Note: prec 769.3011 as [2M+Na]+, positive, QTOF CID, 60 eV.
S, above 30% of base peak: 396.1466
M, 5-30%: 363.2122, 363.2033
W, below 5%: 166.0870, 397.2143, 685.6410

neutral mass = 373.1557
formula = C20H24ClN3O2
smiles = Cc1ccc(NC(=O)CN(C)CC(=O)NCCc2ccc(Cl)cc2)cc1
